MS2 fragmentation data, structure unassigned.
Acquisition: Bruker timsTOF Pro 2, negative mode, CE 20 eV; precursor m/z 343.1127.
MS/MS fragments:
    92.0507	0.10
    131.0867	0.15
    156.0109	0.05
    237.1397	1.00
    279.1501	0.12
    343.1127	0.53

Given [M-H]-, one obtains M = 343.1127 + 1.0073 = 344.1200 Da.
Within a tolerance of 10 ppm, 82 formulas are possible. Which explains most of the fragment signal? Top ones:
C18H20N2O3S +1.5 ppm, 100%
C15H21FN2O4S -1.8 ppm, 100%
C12H21N6O2PS +4.5 ppm, 100%
Tie-break: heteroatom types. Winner C18H20N2O3S (+1.5 ppm, RDBE 10); runner-up C15H21FN2O4S needs more element kinds.
Working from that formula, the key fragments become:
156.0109 C6H6NO2S-, loss of C12H13NO
131.0867 C10H11-, loss of C8H8N2O3S
92.0507 C6H6N-, loss of C12H13NO3S
Fragment-to-structure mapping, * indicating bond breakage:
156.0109 *CS(=O)(=O)c1ccccn1
131.0867 *C1(c2ccccc2)CCC1
Our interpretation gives N-[(1-phenylcyclobutyl)methyl]-2-(pyridine-2-sulfonyl)acetamide (C18H20N2O3S): O=C(CS(=O)(=O)c1ccccn1)NCC1(c2ccccc2)CCC1
